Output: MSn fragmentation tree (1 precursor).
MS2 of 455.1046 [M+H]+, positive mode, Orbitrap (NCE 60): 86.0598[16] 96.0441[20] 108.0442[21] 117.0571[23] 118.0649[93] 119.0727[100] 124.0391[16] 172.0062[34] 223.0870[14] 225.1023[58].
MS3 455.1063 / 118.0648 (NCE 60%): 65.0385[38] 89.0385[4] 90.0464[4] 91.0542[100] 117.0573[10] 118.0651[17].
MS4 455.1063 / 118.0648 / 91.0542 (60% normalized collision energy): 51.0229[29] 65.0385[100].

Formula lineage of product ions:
C18H23N4O6S2+, minus C10H15N3O6S2 gives C8H8N+, minus CHN gives C7H7+
{"formula": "C18H22N4O6S2", "smiles": "C1CN(S(=O)(=O)c2cc(C(=O)NS(=O)(=O)N3CCc4ccccc43)n(C)c2)CCO1"}
